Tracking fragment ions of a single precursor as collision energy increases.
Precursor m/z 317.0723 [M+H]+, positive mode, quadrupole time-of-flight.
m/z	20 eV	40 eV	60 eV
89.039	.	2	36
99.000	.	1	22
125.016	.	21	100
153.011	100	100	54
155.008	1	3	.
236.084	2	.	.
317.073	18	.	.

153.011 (C8H6ClO+) rules the low-energy spectrum, and 125.016 (C7H6Cl+) rules the high-energy one.
{"formula": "C13H17ClN2O3S", "name": "1-(2-chloro-4-methylbenzoyl)piperidine-3-sulfonamide", "smiles": "Cc1ccc(C(=O)N2CCCC(S(N)(=O)=O)C2)c(Cl)c1"}
